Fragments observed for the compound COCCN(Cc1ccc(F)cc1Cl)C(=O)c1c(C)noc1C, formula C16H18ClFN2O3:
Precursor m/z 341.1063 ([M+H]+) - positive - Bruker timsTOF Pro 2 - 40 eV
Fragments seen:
82.0299 7
107.0303 3
124.0401 7
143.0065 100
